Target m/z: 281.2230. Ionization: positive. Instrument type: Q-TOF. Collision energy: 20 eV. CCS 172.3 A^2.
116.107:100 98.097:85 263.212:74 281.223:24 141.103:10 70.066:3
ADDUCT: [M+H]+
NEUTRAL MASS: 280.2151
FORMULA: C16H28N2O2
FRAGMENTS: 263.212 C16H27N2O+, 141.103 C7H13N2O+, 116.107 C6H14NO+, 98.097 C6H12N+
NEUTRAL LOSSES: H2O (water) to 263.212
GROUPS: alcohol; urea
NAME: 1-({[1,1'-bi(cyclobutane)]-1-yl}methyl)-3-[(1-hydroxycyclobutyl)methyl]-3-methylurea
SMILES: CN(CC1(O)CCC1)C(=O)NCC1(C2CCC2)CCC1
